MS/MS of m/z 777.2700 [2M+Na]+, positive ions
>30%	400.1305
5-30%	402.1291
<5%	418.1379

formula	C18H23N3O4S
instrument	Bruker timsTOF Pro 2
collision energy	20/40/60 eV combined
ccs	277.7
